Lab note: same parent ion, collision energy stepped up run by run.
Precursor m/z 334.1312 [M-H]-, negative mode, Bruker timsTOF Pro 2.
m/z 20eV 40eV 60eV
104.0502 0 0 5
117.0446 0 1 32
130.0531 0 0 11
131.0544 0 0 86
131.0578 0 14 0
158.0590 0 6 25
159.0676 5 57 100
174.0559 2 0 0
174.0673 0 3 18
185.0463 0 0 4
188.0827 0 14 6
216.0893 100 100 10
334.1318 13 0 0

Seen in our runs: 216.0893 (C10H10N5O-) tops the low-energy scan, 159.0676 (C8H7N4-) tops the high-energy scan.
Fragments	216.0893 C10H10N5O-; 159.0676 C8H7N4-; 130.0531 C8H6N2-; 117.0446 C7H5N2-
Formula	C18H17N5O2
Smiles	c1cc(-c2nnc[nH]2)ccc1NC(=O)CNC(=O)Cc1ccccc1
